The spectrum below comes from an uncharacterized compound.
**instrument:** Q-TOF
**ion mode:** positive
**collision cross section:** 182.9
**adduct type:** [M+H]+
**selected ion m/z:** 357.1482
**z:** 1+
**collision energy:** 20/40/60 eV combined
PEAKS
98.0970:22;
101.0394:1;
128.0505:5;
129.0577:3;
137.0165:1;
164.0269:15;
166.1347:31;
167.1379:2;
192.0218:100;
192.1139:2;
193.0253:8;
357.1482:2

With [M+H]+ as the ion type, we get M = 357.1482 - 1.0073 = 356.1409.
Got 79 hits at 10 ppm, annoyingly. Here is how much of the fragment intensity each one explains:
C19H21ClN4O +1.5 ppm, 99%
C18H21N4O2P +2.0 ppm, 99%
C17H20N6OS -2.8 ppm, 99%
C17H17FN6O2 +3.4 ppm, 99%
Fragment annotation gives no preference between C19H21ClN4O and C18H21N4O2P; C19H21ClN4O is the formula (+1.5 ppm, RDBE 11).
My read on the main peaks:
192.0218 C10H7ClNO+, loss of C9H15N3
166.1347 C9H16N3+, loss of C10H6ClNO
164.0269 C9H7ClN+, loss of C10H15N3O
128.0505 C9H6N+, loss of C10H16ClN3O
98.0970 C6H12N+, loss of C13H10ClN3O
Record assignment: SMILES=C1CN(C(=O)c2c(C)[nH]c3ccc(Cl)cc23)CCC1Cn1cccn1; formula=C19H21ClN4O
